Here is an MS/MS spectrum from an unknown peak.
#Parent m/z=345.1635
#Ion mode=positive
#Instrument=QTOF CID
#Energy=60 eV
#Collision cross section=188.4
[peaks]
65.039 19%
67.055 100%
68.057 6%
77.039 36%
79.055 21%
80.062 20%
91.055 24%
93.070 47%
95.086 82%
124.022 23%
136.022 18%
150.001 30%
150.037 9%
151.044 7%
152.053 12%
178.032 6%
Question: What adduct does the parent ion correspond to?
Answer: [M+H]+
Question: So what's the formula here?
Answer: C19H24N2O2S
Question: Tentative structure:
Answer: C(CC(=O)N1CCSc2ccccc21)C(=O)NC(C1CC1)C1CC1
